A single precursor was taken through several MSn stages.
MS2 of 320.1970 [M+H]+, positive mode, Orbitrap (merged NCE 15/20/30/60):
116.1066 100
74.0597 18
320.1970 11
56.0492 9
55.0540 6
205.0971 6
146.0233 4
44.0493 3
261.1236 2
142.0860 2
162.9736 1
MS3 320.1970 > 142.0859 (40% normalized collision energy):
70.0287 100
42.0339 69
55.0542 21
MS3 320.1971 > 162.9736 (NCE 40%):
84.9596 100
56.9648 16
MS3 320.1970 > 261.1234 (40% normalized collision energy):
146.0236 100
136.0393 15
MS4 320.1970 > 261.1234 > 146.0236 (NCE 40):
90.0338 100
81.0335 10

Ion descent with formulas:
C17H26N3O3+ -(C10H14N2O)-> C7H12NO2+
C17H26N3O3+ -(C3H9N)-> C14H17N2O3+ -(C6H13NO)-> C8H4NO2+
Give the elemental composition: C17H25N3O3
Proposed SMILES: CCCNC(=O)c1cccc(NC(=O)N2CCOCC(C)C2)c1
